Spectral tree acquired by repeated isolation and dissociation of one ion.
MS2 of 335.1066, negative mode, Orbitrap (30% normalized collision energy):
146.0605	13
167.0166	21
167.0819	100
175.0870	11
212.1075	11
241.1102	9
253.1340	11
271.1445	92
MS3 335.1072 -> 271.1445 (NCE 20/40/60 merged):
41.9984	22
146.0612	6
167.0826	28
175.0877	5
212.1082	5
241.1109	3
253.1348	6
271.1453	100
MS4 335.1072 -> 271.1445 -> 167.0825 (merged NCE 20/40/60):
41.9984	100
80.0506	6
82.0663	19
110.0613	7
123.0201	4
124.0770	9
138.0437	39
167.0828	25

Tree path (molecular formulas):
C16H19N2O4S- -(O2S)-> C16H19N2O2- -(C8H8)-> C8H11N2O2-
adduct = [M-H]-
formula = C16H20N2O4S
smiles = CNC(=O)C1(NC(=O)C2Cc3ccccc3S2(=O)=O)CCCC1
